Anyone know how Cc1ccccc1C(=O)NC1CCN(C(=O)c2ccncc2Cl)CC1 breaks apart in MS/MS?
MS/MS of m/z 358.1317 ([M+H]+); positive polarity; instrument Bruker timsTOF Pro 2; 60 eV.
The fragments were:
≤ 5 %: m/z 65.039 [C5H5+] / 79.042 [C5H5N+] / 82.064 [C5H8N+] / 84.984 / 113.003 [C8HO+] / 187.088
5–30 %: m/z 78.034 [C5H4N+] / 111.995 [C5H3ClN+] / 139.990 [C6H3ClNO+]
> 30 %: m/z 91.054 [C7H7+] / 114.011 [C5H5ClN+] / 119.049 [C8H7O+]
Collision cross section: 191.1
